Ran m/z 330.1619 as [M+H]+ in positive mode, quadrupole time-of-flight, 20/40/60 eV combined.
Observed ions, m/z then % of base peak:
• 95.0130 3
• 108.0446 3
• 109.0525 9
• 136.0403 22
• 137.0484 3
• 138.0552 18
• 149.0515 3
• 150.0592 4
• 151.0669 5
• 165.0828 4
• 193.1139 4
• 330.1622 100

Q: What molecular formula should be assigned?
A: C18H20FN3O2
Q: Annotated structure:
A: CCCN1CCN(C(=O)c2ccc(=O)n(C)c2)c2cc(F)ccc21
